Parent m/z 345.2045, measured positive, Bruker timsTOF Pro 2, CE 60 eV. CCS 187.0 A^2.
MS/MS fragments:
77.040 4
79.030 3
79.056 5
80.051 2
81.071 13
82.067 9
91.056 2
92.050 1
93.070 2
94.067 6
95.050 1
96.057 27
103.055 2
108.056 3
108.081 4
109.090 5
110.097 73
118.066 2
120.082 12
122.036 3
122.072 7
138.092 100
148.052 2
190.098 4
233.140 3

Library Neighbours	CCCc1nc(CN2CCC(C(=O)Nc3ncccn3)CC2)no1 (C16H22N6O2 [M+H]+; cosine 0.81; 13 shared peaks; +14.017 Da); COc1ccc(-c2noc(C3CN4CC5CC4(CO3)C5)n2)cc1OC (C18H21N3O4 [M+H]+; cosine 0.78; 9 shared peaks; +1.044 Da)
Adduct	[M+H]+
Candidate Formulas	C17H24N6O2 (+3.3 ppm), C12H24F4N6O (+7.1 ppm), C14H30F2N2O3S (+7.9 ppm); 37 CHNOPSFCl formulas within 10 ppm
Formula	C17H24N6O2
Fragments	138.092 C8H12NO+, 110.097 C7H12N+, 96.057 C4H6N3+
Smiles	CCCc1noc(C(C)N2CCC(C(=O)Nc3ncccn3)CC2)n1
